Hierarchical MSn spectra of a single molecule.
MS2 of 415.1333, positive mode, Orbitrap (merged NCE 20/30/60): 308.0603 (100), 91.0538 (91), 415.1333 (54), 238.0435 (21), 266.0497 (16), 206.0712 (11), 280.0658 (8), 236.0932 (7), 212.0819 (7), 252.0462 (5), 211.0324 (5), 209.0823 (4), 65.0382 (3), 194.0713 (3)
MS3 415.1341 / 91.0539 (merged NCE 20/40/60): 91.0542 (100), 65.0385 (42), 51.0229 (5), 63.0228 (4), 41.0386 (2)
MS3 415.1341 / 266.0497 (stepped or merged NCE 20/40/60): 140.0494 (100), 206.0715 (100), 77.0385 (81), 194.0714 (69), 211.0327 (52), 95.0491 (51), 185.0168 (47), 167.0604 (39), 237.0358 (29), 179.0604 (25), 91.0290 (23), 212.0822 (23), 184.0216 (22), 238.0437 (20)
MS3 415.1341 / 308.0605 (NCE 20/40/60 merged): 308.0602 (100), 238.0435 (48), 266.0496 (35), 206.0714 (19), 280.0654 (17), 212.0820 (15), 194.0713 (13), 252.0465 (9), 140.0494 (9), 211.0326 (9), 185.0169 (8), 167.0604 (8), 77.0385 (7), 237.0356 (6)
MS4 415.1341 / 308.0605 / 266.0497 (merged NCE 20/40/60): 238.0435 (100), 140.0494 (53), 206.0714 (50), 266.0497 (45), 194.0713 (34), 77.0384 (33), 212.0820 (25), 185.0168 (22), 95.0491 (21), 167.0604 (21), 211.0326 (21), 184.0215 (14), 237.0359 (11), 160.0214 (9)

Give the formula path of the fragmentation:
C22H19N6OS+, minus C15H12N6OS gives C7H7+
C22H19N6OS+, minus C9H11NO gives C13H8N5S+
C22H19N6OS+, minus C7H9N gives C15H10N5OS+, minus C2H2O gives C13H8N5S+
Question: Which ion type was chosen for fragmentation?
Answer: [M+H]+
Question: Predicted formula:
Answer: C22H18N6OS
Question: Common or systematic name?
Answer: N-BENZYL-2-[(9-PHENYLPYRAZOLO[1,5-A][1,2,4]TRIAZOLO[3,4-C]PYRAZIN-3-YL)SULFANYL]ACETAMIDE
Question: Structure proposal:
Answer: C(NC(=O)CSc1nnc2c3cc(-c4ccccc4)nn3ccn12)c1ccccc1
